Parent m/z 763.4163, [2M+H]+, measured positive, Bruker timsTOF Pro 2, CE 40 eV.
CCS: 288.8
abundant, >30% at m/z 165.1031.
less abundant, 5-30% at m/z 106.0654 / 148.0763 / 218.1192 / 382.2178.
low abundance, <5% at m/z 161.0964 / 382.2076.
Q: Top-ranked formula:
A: C22H27N3O3
Q: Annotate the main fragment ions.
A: 218.1192 C13H16NO2+, 165.1031 C9H13N2O+, 106.0654 C7H8N+
Q: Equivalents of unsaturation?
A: 11
Q: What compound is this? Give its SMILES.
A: CNC(=O)C(NC(=O)CNC(=O)c1ccc(C(C)(C)C)cc1)c1ccccc1
